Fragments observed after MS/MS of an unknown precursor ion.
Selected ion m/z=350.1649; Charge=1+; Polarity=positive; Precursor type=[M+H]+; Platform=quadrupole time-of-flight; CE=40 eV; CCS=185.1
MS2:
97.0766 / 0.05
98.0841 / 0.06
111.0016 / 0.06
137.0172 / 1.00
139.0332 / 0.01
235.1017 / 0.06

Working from [M+H]+: M = 350.1649 - 1.0073 = 349.1576 Da.
formula_candidates=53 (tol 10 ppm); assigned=C16H23N5O2S; error=+1.1 ppm; rdbe=8
Candidate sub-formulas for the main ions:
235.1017 C11H15N4S+, loss of C5H9NO2
137.0172 C6H5N2S+, loss of C10H19N3O2
98.0841 C5H10N2+, loss of C11H14N3O2S
97.0766 C5H9N2+, loss of C11H15N3O2S
Cleaved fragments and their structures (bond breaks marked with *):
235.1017 *CN1CCN(Cc2cn3ccsc3n2)CC1
137.0172 *Cc1cn2ccsc2n1
Verdict: C(C(=O)N1CCOCC1)N1CCN(Cc2cn3ccsc3n2)CC1 (formula C16H23N5O2S).
